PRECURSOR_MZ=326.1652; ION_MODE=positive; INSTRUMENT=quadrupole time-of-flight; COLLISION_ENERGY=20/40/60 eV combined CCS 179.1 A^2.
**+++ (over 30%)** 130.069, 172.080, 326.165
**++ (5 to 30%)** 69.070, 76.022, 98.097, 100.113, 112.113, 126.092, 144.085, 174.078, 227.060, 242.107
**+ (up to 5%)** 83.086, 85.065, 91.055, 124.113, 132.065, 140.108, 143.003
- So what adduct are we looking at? [M+H]+
- Neutral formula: C14H23N5O2S
- Putative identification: 1-(3-methylpiperidin-1-yl)-2-{[1-(oxan-4-yl)-1H-1,2,3,4-tetrazol-5-yl]sulfanyl}ethan-1-one
- Enter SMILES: CC1CCCN(C(=O)CSc2nnnn2C2CCOCC2)C1
